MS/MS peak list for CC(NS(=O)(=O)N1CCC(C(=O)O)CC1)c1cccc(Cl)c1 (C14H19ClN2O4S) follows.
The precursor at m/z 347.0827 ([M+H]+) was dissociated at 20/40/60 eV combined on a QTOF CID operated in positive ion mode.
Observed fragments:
84.082 18 C5H10N+
103.055 44 C8H7+
112.077 21 C6H10NO+
139.032 91
163.054 16
164.038 57 C5H10NO3S+
191.049 24
209.060 100
Ion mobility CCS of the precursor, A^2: 169.3
